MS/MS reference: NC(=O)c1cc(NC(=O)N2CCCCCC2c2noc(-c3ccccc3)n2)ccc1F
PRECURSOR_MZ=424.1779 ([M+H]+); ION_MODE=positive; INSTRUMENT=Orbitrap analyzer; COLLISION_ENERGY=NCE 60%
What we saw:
44.049 / 3 <C2H6N+>
55.054 / 3 <C4H7+>
56.049 / 3 <C3H6N+>
77.038 / 4 <C6H5+>
79.054 / 3 <C6H7+>
81.070 / 5 <C6H9+>
95.049 / 22 <C6H7O+>
98.096 / 83 <C6H12N+>
105.033 / 100 <C7H5O+>
